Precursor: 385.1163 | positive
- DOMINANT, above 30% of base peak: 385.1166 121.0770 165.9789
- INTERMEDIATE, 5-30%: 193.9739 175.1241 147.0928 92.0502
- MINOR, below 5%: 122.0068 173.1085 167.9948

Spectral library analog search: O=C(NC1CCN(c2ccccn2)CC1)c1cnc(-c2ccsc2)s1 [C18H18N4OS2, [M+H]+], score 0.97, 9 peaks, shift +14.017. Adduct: [M+H]+. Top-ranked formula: C19H20N4OS2. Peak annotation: 193.9739 C8H4NOS2+; 175.1241 C11H15N2+; 165.9789 C7H4NS2+; 147.0928 C9H11N2+; 121.0770 C7H9N2+; 92.0502 C6H6N+. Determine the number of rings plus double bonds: 12. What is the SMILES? s1c(C(=O)NC2CCN(c3cccc(C)n3)CC2)cnc1-c1ccsc1. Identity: N-[1-(6-methylpyridin-2-yl)piperidin-4-yl]-2-(thiophen-3-yl)-1,3-thiazole-5-carboxamide. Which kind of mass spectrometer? Bruker timsTOF Pro 2. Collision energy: 20/40/60 eV combined.
